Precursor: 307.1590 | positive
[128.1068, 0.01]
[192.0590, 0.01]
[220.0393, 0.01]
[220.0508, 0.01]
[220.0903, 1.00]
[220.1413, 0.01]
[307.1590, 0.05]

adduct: [M+H]+
candidate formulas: C15H28ClO2P (+0.6 ppm), C15H22N4OS (+1.0 ppm), C12H20F2N4O3 (+4.5 ppm); 12 CHNOPSFCl formulas within 5 ppm
formula: C15H22N4OS
precursor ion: C15H23N4OS+
fragments: 220.0903 C11H14N3S+
neutral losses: C4H9NO (morpholine) to 220.0903
smiles: Cc1sc2ncnc(NCCCN3CCOCC3)c2c1C
instrument: Orbitrap ID-X
collision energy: NCE 30
